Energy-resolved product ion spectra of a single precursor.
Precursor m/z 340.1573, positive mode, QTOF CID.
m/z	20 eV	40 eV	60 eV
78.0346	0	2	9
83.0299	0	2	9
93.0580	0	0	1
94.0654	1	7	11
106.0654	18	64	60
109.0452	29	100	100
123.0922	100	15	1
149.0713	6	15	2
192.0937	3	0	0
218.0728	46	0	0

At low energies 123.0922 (C7H11N2+) dominates the spectrum; 109.0452 (C7H6F+) does so at high energies.
1. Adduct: [M+H]+
2. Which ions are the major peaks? 218.0728 C11H9FN3O+, 149.0713 C8H9N2O+, 123.0922 C7H11N2+, 109.0452 C7H6F+, 106.0654 C7H8N+, 94.0654 C6H8N+
3. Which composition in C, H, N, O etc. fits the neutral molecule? C18H18FN5O
4. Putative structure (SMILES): O=C(NCCc1ccccn1)Nc1ccnn1Cc1ccc(F)cc1
